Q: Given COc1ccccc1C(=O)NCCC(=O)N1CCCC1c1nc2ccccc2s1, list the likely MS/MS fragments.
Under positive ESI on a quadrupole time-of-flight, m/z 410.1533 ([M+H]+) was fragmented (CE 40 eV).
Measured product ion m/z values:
BEGIN PEAKS
(70.0652,37)
(135.0443,999)
(136.0218,89)
(164.0708,60)
(188.0533,86)
(206.0814,88)
(259.0908,31)
END PEAKS
Collision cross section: 193.5
